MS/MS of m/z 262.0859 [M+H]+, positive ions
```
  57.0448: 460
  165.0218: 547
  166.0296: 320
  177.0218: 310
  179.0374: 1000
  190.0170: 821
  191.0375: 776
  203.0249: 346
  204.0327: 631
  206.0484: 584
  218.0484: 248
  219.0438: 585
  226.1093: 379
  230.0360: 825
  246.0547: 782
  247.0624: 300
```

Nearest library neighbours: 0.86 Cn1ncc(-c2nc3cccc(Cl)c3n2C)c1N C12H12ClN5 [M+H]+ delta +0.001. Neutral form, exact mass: 261.0781. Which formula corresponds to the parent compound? C12H12ClN5. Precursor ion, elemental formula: C12H13ClN5+. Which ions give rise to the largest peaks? 246.0547 C11H9ClN5+, 230.0360 C11H7ClN4+, 165.0218 C8H6ClN2+. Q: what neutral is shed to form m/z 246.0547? CH4. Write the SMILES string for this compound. Cn1ncc(-c2nc3cc(Cl)ccc3n2C)c1N. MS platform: Orbitrap ID-X. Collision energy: 60% (normalized).
